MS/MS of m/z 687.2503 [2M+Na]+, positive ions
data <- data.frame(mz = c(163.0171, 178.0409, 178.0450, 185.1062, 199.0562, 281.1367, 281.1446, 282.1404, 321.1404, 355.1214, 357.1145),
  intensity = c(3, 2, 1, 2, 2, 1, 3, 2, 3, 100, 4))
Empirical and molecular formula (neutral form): C16H20N4O2S. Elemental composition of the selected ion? C32H40N8NaO4S2+. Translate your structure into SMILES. COc1ccccc1CCNC(=O)CSc1nc(C)cc(N)n1. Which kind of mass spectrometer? Bruker timsTOF Pro 2. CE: 60 eV. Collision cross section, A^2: 254.4.
